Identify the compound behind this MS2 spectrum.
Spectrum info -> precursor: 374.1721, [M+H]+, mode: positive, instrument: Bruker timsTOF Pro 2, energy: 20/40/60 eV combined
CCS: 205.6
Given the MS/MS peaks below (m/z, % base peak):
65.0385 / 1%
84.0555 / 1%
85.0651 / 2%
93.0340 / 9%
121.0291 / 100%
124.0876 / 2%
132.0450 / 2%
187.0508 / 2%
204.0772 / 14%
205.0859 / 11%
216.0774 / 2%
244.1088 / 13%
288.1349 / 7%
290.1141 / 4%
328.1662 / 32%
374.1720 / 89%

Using [M+H]+, the arithmetic 374.1721 - 1.0073 gives 373.1648 Da for M.
Filtering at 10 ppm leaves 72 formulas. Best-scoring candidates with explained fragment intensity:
C12H23N9O3S +1.0 ppm, 100%
C17H28NO6P -1.6 ppm, 100%
C19H23N3O5 +2.8 ppm, 100%
Rather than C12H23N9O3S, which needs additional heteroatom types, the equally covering C19H23N3O5 is selected (+2.8 ppm, RDBE 10).
Observed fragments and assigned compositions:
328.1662 C18H22N3O3+, loss of formic acid (or H2O + CO) (CH2O2)
290.1141 C14H16N3O4+, loss of C5H8O
288.1349 C15H18N3O3+, loss of C4H6O2
244.1088 C13H14N3O2+, loss of C6H10O3
205.0859 C12H13O3+, loss of C7H11N3O2
204.0772 C10H10N3O2+, loss of C9H14O3
121.0291 C7H5O2+, loss of C12H19N3O3
93.0340 C6H5O+, loss of C13H19N3O4
Give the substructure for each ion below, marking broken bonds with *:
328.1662 *C(C)(C)n1cc(NC(=O)c2ccc(OC3CCOCC3)cc2)cn1
290.1141 *Oc1ccc(C(=O)Nc2cnn(C(C)(C)C(=O)O)c2)cc1
288.1349 *n1cc(NC(=O)c2ccc(OC3CCOCC3)cc2)cn1
244.1088 *Oc1ccc(C(=O)Nc2cnn(C(*)(C)C)c2)cc1
Pretty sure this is 2-methyl-2-{4-[4-(oxan-4-yloxy)benzamido]-1H-pyrazol-1-yl}propanoic acid, C19H23N3O5, SMILES CC(C)(C(=O)O)n1cc(NC(=O)c2ccc(OC3CCOCC3)cc2)cn1.
